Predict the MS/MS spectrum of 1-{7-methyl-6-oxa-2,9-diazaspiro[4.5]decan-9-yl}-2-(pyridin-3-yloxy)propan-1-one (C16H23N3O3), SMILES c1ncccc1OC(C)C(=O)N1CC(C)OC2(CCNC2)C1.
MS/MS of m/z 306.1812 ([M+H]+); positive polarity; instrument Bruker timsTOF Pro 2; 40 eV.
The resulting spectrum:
strong (>30%): 82.0657 [C5H8N+] 96.0449 [C5H6NO+] 154.1231 [C9H16NO+]
medium (5-30%): 84.0817 [C5H10N+] 100.1129 [C6H14N+] 102.0918 [C5H12NO+] 114.0913 [C6H12NO+] 122.0605 [C7H8NO+] 126.0919 [C7H12NO+] 155.1207 183.1496 [C10H19N2O+]
weak (<5%): 78.0338 [C5H4N+]
